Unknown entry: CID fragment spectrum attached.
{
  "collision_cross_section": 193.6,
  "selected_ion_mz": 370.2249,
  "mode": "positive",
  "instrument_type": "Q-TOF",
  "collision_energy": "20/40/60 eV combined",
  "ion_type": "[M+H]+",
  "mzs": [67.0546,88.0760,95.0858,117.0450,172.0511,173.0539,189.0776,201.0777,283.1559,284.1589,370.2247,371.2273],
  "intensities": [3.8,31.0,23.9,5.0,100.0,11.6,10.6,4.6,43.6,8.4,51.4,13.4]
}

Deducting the [M+H]+ adduct from the precursor gives 370.2249 - 1.0073 = 369.2176 Da.
formula_candidates=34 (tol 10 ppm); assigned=C20H27N5O2; error=+3.1 ppm; rdbe=10
Annotated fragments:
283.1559 C16H19N4O+, loss of morpholine (C4H9NO)
201.0777 C10H9N4O+, loss of C10H19NO
189.0776 C9H9N4O+, loss of C11H19NO
172.0511 C9H6N3O+, loss of C11H22N2O
95.0858 C7H11+, loss of C13H17N5O2
88.0760 C4H10NO+, loss of C16H18N4O
67.0546 C5H7+, loss of C15H21N5O2
Likely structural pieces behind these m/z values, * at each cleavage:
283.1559 *C1(CNC(=O)c2cnn(-c3ccccc3)n2)CCCCC1
201.0777 *CNC(=O)c1cnn(-c2ccccc2)n1
189.0776 *NC(=O)c1cnn(-c2ccccc2)n1
172.0511 *C(=O)c1cnn(-c2ccccc2)n1
Our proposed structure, O=C(NCC1(N2CCOCC2)CCCCC1)c1cnn(-c2ccccc2)n1, matches the formula C20H27N5O2.
